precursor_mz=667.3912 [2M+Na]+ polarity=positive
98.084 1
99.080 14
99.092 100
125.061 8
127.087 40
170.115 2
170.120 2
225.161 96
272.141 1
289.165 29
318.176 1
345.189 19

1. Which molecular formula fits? C16H26N4O3
2. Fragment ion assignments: 345.189 C16H26N4NaO3+, 127.087 C6H11N2O+, 125.061 C7H9O2+, 99.092 C5H11N2+, 99.080 C6H11O+
3. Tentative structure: CCc1nc(CN2CCN(C(=O)C3CCCOC3C)CC2)no1
4. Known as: 1-[(5-ethyl-1,2,4-oxadiazol-3-yl)methyl]-4-(2-methyloxane-3-carbonyl)piperazine
5. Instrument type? Bruker timsTOF Pro 2
6. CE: 60 eV
7. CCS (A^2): 268.7
